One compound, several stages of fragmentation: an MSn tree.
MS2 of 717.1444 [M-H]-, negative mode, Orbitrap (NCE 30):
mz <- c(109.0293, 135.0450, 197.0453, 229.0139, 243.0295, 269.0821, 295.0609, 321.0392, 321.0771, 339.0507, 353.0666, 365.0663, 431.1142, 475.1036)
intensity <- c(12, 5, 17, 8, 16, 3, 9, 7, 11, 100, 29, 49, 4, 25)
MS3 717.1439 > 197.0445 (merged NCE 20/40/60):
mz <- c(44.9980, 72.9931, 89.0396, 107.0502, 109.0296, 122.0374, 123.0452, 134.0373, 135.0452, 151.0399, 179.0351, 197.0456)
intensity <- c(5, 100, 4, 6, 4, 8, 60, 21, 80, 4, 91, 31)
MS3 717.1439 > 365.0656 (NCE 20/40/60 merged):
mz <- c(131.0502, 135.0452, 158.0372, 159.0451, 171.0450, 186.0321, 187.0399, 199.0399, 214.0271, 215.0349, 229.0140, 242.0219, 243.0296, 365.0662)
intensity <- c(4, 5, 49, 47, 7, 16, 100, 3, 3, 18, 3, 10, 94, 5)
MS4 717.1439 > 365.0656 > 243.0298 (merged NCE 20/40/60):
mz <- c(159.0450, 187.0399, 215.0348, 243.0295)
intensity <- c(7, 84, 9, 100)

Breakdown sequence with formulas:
C36H29O16- -(C27H20O11)-> C9H9O5-
C36H29O16- -(C16H16O9)-> C20H13O7- -(C7H6O2)-> C13H7O5-
Question: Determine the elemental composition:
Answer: C36H30O16
Question: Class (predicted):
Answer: Lignans, neolignans and related compounds > Aryltetralin lignans
Question: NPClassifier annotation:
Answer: Shikimates and Phenylpropanoids / Lignans / Neolignans
Question: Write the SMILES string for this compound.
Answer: O=C(OC(Cc1ccc(O)c(O)c1)C(=O)O)C1=Cc2cc(O)c(O)cc2C(c2ccc(O)c(O)c2)C1C(=O)OC(Cc1ccc(O)c(O)c1)C(=O)O
Question: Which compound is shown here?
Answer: Rabdosiin
